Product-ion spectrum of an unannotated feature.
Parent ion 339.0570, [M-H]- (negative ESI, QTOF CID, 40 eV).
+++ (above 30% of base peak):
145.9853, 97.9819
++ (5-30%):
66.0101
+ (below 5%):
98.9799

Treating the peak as [M-H]- leaves a neutral of 339.0570 + 1.0073 = 340.0643 Da.
Only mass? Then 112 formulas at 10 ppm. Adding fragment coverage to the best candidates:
C13H13FN4O4S +0.4 ppm, 100%
C10H18Cl2N6OS +0.9 ppm, 100%
C11H15F3N4OS2 +1.0 ppm, 100%
Fragment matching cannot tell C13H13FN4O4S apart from C11H15F3N4OS2; the correct formula is C11H15F3N4OS2 (+1.0 ppm, RDBE 5).
What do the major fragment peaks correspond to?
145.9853 C3H4N3S2-, loss of C8H10F3NO
97.9819 C2N3S-, loss of C9H14F3NOS
Likely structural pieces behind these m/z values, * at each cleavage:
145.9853 *Nc1nc(SC)ns1
97.9819 *Nc1nc(*)ns1
Result: 3-[3-(methylsulfanyl)-1,2,4-thiadiazol-5-yl]-1-[3-(trifluoromethyl)cyclohexyl]urea | C11H15F3N4OS2 | CSc1nsc(NC(=O)NC2CCCC(C(F)(F)F)C2)n1
